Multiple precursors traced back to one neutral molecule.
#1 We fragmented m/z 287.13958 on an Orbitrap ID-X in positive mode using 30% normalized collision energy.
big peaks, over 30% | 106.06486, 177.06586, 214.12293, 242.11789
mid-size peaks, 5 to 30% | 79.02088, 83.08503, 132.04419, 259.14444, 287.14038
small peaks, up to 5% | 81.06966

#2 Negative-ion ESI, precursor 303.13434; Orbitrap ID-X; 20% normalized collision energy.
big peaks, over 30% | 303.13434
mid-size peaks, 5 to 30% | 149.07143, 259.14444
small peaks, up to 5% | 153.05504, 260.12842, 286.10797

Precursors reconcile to 304.1429 from 287.13958 as [M+H-H2O]+, 304.1416 from 303.13434 as [M-H]-.
Question: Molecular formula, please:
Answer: C16H20N2O4
Question: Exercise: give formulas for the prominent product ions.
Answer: from the [M-H]- precursor, 260.12842 C15H18NO3-; 259.14444 C15H19N2O2-; 149.07143 C8H9N2O-
Question: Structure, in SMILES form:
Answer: NC(=O)Cc1ccc(NC(=O)C2CCCC(C(=O)O)C2)cc1
